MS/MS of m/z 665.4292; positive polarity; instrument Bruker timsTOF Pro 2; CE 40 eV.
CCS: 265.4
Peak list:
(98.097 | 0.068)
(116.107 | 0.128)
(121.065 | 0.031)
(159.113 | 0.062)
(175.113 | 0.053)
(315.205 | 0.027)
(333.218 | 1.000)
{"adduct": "[2M+H]+", "formula": "C19H28N2O3", "groups": "alcohol, methoxy, urea, benzene ring", "name": "3-(2-hydroxypropan-2-yl)-N-{[1-(2-methoxyphenyl)cyclobutyl]methyl}azetidine-1-carboxamide", "smiles": "COc1ccccc1C1(CNC(=O)N2CC(C(C)(C)O)C2)CCC1"}
